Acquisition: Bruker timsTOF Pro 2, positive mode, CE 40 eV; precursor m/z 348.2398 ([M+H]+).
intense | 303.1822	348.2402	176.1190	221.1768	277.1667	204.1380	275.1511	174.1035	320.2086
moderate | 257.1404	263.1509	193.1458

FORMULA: C18H29N5O2
SMILES: Cc1nc(C(=O)N2CCC(O)CC2)nc(N2CCC(N(C)C)C2)c1C
